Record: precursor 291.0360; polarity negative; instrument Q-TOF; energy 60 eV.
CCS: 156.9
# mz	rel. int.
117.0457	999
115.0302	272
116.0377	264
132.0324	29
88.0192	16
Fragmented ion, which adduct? [M-H]-
Which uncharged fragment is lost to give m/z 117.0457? C5H3FN2O2S
Formula: C12H9FN4O2S
Does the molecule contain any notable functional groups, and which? sulfonamide; pyridine; aryl fluoride
Molecular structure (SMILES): c1(F)ccc(NS(=O)(=O)c2c[nH]c3ncccc23)nc1
